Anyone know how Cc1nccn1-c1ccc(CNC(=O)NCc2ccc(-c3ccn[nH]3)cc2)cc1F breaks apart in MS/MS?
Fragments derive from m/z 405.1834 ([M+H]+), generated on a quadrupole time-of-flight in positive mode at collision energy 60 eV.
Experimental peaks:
{81.045, 2.5%} C4H5N2+
{128.050, 6.2%} C9H6N+
{134.041, 2.2%} C8H5FN+
{135.047, 3.4%} C8H6FN+
{136.056, 2.2%} C8H7FN+
{148.056, 62.0%}
{157.076, 4.4%} C10H9N2+
{176.074, 2.1%} C10H9FN2+
{190.090, 49.1%} C11H11FN2+
{206.109, 11.6%} C11H13FN3+
{232.089, 100.0%} C12H11FN3O+
